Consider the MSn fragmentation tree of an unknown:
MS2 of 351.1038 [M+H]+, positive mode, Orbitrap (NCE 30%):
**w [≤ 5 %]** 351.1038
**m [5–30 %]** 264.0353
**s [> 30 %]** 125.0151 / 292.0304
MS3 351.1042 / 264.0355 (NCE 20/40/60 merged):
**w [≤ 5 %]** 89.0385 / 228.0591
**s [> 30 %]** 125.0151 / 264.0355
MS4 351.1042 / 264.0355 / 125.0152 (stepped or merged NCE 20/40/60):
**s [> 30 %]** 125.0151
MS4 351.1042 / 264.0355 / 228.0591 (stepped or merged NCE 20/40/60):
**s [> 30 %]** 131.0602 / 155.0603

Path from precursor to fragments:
C16H20ClN4OS+, minus C4H9NO gives C12H11ClN3S+, minus C5H5N3S gives C7H6Cl+
C16H20ClN4OS+, minus C4H9NO gives C12H11ClN3S+, minus ClH gives C12H10N3S+
Question: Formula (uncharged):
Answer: C16H19ClN4OS
Question: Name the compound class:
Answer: Aryl thioethers
Question: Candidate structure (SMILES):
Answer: CCCNC(=O)CSc1cc(NCc2ccc(Cl)cc2)ncn1
